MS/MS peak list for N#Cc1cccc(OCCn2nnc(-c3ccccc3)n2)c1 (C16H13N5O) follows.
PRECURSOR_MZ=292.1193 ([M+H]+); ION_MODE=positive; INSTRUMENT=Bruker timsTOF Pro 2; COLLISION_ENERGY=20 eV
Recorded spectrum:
91.055 4
104.050 16
116.050 3
118.066 14
119.059 6
132.045 4
145.077 7
146.060 70
147.067 51
249.102 3
264.113 6
292.120 100
CCS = 166.0
